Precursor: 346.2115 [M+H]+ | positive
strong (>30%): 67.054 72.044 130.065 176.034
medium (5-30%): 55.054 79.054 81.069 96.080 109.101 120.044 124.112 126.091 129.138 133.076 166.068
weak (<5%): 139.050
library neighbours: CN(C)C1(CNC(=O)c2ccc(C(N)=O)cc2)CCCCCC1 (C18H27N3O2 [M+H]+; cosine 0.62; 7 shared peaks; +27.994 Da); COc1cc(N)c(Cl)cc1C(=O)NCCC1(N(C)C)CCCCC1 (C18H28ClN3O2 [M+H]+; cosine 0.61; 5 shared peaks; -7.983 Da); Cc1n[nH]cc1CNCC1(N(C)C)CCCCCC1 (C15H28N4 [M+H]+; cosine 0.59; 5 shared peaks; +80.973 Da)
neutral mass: 345.2052
formula: C19H27N3O3
smiles: COc1ccc(C(=O)N(C)C)cc1NC(=O)N1CCCC1C1CCC1
instrument: Orbitrap ID-X
collision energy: NCE 60
